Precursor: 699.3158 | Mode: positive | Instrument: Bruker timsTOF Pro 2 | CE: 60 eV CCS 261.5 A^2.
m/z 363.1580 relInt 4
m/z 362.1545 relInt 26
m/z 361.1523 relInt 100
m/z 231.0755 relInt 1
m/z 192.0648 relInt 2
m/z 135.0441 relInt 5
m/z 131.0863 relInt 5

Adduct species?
[2M+Na]+
Q: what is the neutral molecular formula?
C20H22N2O3
Assign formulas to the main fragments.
361.1523 C20H22N2NaO3+, 135.0441 C8H7O2+, 131.0863 C10H11+
Diagnostic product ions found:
135.0441 = methylenedioxybenzyl or methoxybenzoyl
Which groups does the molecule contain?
amide; methoxy; benzene ring
What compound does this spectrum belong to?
2-[(3-methoxyphenyl)formamido]-N-(2-methyl-2,3-dihydro-1H-inden-2-yl)acetamide
Structure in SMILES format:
COc1cccc(C(=O)NCC(=O)NC2(C)Cc3ccccc3C2)c1
